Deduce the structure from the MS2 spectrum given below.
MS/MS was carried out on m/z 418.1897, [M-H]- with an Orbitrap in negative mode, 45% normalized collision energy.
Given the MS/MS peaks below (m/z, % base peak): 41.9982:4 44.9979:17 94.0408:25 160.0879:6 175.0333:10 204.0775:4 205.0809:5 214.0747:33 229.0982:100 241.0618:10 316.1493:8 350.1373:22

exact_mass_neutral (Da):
419.1957
Looking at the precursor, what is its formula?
C23H24N5O3-
Exercise: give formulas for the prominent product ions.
41.9982 CNO-
Peak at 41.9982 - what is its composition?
CNO-
Which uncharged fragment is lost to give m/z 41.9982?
C22H24N4O2
Do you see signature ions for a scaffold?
41.9982 = cyanate
What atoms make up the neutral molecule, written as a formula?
C23H25N5O3
What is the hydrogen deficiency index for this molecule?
14
Functional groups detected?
amide, methoxy, benzene ring, pyridine, piperidine
Inferred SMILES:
COc1cc(OC)cc(-c2cccc(NC(=O)C3CCN(c4cnccn4)CC3)n2)c1
